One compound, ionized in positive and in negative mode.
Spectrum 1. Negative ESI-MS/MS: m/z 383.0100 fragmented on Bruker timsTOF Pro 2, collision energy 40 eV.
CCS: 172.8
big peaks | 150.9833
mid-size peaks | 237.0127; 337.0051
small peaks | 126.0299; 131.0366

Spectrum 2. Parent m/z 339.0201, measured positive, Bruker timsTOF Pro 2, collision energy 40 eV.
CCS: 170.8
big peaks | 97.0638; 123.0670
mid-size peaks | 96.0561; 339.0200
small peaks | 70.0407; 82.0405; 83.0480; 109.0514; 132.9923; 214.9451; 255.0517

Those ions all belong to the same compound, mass 338.0118 from 383.0100 as [M+HCOO]-, 338.0128 from 339.0201 as [M+H]+.
{"formula": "C10H9F3N4O2S2", "fragments": "from the [M+HCOO]- precursor, 337.0051 C10H8F3N4O2S2-; 150.9833 C5H2F3S-", "smiles": "O=S(=O)(c1ccc(C(F)(F)F)s1)N1CCn2cnnc2C1"}
